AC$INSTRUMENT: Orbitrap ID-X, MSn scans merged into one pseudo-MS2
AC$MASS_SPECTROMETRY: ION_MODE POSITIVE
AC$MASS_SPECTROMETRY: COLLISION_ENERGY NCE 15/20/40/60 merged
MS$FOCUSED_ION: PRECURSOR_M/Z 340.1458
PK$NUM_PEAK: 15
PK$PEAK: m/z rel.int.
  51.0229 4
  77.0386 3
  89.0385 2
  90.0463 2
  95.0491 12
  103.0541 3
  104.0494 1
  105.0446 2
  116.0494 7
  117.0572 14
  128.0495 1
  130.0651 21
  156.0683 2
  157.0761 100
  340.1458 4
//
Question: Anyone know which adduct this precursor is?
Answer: [M+H]+
Question: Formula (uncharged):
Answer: C19H18FN3O2
Question: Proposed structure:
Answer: COc1cccc(C(=O)N(C)Cc2ccn(-c3ccccc3)n2)c1F
